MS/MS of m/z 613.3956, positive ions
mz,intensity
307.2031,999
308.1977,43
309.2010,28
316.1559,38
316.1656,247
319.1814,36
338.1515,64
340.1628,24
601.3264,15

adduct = [2M+H]+
formula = C17H26N2O3
fragments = 307.2031 C17H27N2O3+
instrument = Bruker timsTOF Pro 2
collision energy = 20 eV
ccs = 237.1
